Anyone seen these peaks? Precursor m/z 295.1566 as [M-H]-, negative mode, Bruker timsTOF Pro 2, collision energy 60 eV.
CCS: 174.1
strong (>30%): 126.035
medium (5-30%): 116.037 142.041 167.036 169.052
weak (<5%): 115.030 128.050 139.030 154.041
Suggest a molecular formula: C17H20N4O
Candidate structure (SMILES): N#Cc1nnc2ccccc2c1NCC1(O)CCCCCC1
